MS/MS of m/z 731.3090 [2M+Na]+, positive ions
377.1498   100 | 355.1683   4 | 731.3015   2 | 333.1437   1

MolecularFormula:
C18H19FN6O
Peak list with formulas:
377.1498 C18H19FN6NaO+
Top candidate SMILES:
Cc1cc(N2CCCN(C(=O)c3cccc(F)c3)CC2)n2ncnc2n1
MS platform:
Bruker timsTOF Pro 2
Collision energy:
stepped 20/40/60 eV
CCS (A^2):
258.1
